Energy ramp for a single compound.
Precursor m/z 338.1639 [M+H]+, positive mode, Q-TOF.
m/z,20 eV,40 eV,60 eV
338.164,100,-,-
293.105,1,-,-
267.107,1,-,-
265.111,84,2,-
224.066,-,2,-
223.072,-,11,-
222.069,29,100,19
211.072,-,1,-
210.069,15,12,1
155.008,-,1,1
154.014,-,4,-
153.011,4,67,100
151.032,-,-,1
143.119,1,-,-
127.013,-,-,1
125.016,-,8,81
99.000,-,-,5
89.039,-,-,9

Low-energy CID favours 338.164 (C17H25ClN3O2+), whereas high-energy CID favours 153.011 (C8H6ClO+).
fragments	265.111 C14H18ClN2O+, 222.069 C12H13ClNO+, 210.069 C11H13ClNO+, 153.011 C8H6ClO+, 125.016 C7H6Cl+
formula	C17H24ClN3O2
smiles	Cc1ccc(C(=O)N2CCCN(CC(=O)N(C)C)CC2)cc1Cl
